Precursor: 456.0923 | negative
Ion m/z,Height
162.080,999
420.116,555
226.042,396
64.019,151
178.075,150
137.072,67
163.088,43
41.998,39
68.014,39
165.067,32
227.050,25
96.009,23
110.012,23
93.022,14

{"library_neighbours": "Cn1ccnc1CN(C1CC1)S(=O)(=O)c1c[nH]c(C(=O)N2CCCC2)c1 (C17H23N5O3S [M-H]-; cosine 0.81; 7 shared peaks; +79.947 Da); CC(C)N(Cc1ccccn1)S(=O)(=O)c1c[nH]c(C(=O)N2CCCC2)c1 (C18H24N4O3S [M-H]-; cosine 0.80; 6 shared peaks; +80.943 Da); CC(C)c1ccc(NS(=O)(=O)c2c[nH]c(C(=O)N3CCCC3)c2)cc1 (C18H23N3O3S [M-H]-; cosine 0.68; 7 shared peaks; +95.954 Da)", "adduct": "[M+Cl]-", "neutral_mass": "421.1227", "candidate_formulas": "C11H26ClFN7O3PS (+0.2 ppm), C20H24ClN3O3S (+0.5 ppm), C17H19N5O8 (-1.1 ppm), C13H24ClN9OS2 (-1.1 ppm), C18H20F5N3OS (-4.3 ppm); 97 CHNOPSFCl formulas within 5 ppm", "formula": "C20H24ClN3O3S", "precursor_ion": "C20H24Cl2N3O3S-", "fragments": "420.116 C20H23ClN3O3S-; 163.088 C9H11N2O-; 137.072 C7H9N2O-; 64.019 C4H2N-; 41.998 CNO-", "neutral_losses": "ClH (hydrogen chloride) to 420.116", "smiles": "O=C(c1cc(S(=O)(=O)N2CCCC2Cc2ccccc2Cl)c[nH]1)N1CCCC1", "instrument": "Orbitrap ID-X, MSn scans merged into one pseudo-MS2", "collision_energy": "NCE 15/20/40/60 merged"}
